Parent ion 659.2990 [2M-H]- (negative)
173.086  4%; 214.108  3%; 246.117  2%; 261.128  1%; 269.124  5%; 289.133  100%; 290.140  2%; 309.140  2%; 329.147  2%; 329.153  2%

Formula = C12H17F3N8
Precursor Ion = C24H33F6N16-
Fragments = 289.133 C12H14FN8-
Smiles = Cc1nc(C2CCCCN2Cc2nnnn2CC(F)(F)F)n[nH]1
Instrument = Bruker timsTOF Pro 2
Collision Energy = 40 eV
Ccs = 241.3
